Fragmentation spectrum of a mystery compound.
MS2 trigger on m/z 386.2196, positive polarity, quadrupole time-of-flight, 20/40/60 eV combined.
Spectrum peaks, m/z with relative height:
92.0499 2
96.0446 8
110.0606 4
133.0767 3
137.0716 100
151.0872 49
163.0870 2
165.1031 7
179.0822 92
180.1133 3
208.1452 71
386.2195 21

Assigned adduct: [M+H]+. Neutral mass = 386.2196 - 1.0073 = 385.2123 Da.
We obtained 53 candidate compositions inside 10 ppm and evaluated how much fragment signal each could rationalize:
C17H28FN5O4 -0.5 ppm, 100%
C18H32N3O4P -1.9 ppm, 100%
C20H27N5O3 +2.4 ppm, 100%
Candidate C20H27N5O3 preferred (+2.4 ppm, RDBE 10); candidates such as C17H28FN5O4 achieve the same coverage only with more heteroatom kinds.
Identify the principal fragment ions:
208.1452 C11H18N3O+, loss of C9H10N2O2
179.0822 C9H11N2O2+, loss of C11H17N3O
151.0872 C8H11N2O+, loss of C12H17N3O2
137.0716 C7H9N2O+, loss of C13H19N3O2
96.0446 C5H6NO+, loss of C15H22N4O2
Substructure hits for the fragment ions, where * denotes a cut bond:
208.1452 *N1CCN(c2cccc(OCC)n2)CC1
179.0822 *C(=O)CCc1c(C)nc(C)[nH]c1=O
151.0872 *CCc1c(C)nc(C)[nH]c1=O
137.0716 *Cc1c(C)nc(C)[nH]c1=O
Structure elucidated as CCOc1cccc(N2CCN(C(=O)CCc3c(C)nc(C)[nH]c3=O)CC2)n1; its formula is C20H27N5O3.
